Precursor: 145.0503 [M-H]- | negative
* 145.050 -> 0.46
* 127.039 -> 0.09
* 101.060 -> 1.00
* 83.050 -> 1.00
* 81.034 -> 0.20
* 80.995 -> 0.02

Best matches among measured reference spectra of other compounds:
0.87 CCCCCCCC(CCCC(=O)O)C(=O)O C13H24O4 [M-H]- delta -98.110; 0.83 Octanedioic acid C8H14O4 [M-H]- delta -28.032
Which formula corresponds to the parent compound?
C6H10O4
How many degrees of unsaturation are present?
2
Chemical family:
Fatty acids and conjugates
Biosynthetic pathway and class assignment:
Fatty acids / Fatty Acids and Conjugates / Dicarboxylic acids
Groups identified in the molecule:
carboxylic acid
Give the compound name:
adipic acid
Deduced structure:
C(CCC(=O)O)CC(=O)O
What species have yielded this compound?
Homo sapiens, Arabidopsis thaliana
Instrument:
Orbitrap ID-X, MSn scans merged into one pseudo-MS2
CE:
stepped or merged NCE 20/30/40/60
